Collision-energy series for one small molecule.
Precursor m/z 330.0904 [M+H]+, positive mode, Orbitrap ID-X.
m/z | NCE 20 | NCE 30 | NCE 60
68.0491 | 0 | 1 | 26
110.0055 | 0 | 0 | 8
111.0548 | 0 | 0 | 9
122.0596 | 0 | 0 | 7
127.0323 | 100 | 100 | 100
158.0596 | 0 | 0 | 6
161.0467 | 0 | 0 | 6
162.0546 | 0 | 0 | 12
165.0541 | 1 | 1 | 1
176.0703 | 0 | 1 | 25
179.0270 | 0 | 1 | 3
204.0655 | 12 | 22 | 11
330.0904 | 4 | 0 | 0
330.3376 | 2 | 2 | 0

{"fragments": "204.0655 C11H10NO3+; 176.0703 C10H10NO2+; 162.0546 C9H8NO2+; 127.0323 C5H7N2S+", "formula": "C16H15N3O3S", "smiles": "COc1ccc(N2C(=O)CC(Sc3nccc(C)n3)C2=O)cc1"}
